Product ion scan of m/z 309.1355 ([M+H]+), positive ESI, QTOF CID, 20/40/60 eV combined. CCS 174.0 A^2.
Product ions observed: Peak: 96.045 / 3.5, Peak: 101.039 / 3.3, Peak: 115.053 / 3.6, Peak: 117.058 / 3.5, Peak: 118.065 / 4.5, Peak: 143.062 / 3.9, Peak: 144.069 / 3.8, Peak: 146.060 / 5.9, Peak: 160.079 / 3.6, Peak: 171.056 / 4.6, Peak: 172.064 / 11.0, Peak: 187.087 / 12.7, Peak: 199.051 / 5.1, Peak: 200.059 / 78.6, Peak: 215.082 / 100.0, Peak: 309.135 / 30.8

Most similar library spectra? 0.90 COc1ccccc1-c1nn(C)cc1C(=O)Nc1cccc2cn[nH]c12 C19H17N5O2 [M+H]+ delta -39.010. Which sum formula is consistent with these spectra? C17H16N4O2. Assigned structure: COc1ccccc1-c1nn(C)cc1C(=O)Nc1ccncc1.
